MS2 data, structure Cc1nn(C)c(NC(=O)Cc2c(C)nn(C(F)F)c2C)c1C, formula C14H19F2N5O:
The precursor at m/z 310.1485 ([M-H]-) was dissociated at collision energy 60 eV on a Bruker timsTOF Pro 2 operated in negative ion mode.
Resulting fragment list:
below 5% | 78.033
5-30% | 119.060 118.052 104.036 79.029
above 30% of base peak | 109.077
Ion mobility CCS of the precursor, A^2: 195.9
